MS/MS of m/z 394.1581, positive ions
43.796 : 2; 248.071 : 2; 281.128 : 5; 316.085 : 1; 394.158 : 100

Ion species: [M+H]+
Neutral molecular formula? C22H23N3O2S
What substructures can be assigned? amide; methoxy; aniline nitrogen; thioether; benzene ring; pyridine
Proposed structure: COc1cccc(Nc2cc(C(=O)N3CCSCC3)nc3ccc(C)cc23)c1
What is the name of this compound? N-(3-METHOXYPHENYL)-6-METHYL-2-(THIOMORPHOLINE-4-CARBONYL)QUINOLIN-4-AMINE
Instrument: Orbitrap ID-X
Energy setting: NCE 20%
